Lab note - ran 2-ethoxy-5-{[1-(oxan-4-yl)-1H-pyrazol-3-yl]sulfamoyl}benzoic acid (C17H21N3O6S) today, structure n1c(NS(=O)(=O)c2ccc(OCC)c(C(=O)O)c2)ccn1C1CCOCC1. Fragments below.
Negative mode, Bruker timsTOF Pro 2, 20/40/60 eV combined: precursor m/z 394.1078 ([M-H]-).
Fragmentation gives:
Major (above 30% of base peak): 141.0016 [C6H5O2S-],185.0279 [C8H9O3S-],222.0350,266.0604 [C11H12N3O3S-],306.0915 [C14H16N3O3S-],322.0863 [C14H16N3O4S-]. Moderate (5-30%): 93.0333 [C6H5O-],350.1190 [C16H20N3O4S-].
CCS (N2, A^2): 185.1
